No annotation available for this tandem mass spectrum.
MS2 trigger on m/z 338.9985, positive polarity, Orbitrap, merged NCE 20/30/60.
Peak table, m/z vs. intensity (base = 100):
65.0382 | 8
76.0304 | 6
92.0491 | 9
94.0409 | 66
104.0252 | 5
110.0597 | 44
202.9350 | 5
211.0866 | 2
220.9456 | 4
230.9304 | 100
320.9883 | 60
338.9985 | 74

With [M+H]+ as the ion type, we get M = 338.9985 - 1.0073 = 337.9912.
The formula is C13H11IN2O (-1.1 ppm, RDBE 9).
So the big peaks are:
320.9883 C13H10IN2+, loss of water (H2O)
230.9304 C7H4IO+, loss of C6H8N2
202.9350 C6H4I+, loss of C7H8N2O
104.0252 C7H4O+, loss of C6H8IN2
92.0491 C6H6N+, loss of C7H6INO
76.0304 C6H4+, loss of C7H8IN2O
Pieces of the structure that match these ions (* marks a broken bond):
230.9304 *C(=O)c1ccccc1I
202.9350 *c1ccccc1I
104.0252 *C(=O)c1ccccc1*
92.0491 *c1ncccc1C
Everything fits Cc1cccnc1NC(=O)c1ccccc1I, a C13H11IN2O molecule.
